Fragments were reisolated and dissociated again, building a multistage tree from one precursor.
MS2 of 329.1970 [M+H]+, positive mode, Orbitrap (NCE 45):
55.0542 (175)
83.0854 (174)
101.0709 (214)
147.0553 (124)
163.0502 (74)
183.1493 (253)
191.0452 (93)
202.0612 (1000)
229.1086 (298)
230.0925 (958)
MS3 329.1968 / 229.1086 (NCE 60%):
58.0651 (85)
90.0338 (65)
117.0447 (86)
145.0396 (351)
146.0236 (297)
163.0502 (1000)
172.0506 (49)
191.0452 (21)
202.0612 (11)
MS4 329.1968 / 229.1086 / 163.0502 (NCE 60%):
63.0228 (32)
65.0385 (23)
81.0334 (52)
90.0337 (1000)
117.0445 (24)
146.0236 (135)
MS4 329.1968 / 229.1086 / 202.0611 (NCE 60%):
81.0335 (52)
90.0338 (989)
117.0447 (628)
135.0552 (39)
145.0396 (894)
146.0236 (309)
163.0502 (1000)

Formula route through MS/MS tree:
C18H25N4O2+, minus C6H12O gives C12H13N4O+
formula	C18H24N4O2
smiles	O=C(NCCCNC1CCCCC1)c1nc(=O)c2ccccc2[nH]1
